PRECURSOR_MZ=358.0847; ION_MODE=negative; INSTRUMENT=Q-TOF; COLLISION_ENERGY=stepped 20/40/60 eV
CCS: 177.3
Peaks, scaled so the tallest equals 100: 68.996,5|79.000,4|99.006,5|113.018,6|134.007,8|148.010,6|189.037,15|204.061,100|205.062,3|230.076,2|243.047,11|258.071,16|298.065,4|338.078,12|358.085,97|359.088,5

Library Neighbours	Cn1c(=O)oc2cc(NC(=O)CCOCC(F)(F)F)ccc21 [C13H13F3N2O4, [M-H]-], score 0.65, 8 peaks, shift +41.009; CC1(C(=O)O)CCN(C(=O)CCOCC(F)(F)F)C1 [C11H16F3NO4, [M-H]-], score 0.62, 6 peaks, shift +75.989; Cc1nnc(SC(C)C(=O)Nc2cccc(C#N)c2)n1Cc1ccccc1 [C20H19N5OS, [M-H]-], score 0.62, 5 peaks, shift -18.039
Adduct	[M-H]-
Formula	C15H16F3N3O2S
Fragments	338.078 C15H14F2N3O2S-, 298.065 C15H12N3O2S-, 258.071 C13H12N3OS-, 204.061 C10H10N3S-, 134.007 C7H4NS-, 113.018 C4H5N2S-, 79.000 C2HF2O-, 68.996 CF3-
Smiles	CC(OCC(F)(F)F)C(=O)Nc1ccccc1Sc1nccn1C
Name	N-{2-[(1-methyl-1H-imidazol-2-yl)sulfanyl]phenyl}-2-(2,2,2-trifluoroethoxy)propanamide
